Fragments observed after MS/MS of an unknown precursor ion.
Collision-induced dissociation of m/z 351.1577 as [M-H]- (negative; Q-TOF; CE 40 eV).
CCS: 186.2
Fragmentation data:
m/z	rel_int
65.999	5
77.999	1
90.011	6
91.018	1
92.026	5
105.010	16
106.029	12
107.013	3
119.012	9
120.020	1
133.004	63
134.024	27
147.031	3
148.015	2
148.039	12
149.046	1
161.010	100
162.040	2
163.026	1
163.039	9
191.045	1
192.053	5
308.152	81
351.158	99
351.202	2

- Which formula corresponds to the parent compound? C18H20N6O2
- Write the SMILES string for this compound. CN(Cc1ccccc1N1CCCC1)C(=O)c1n[nH]c2c(=O)[nH]cnc12
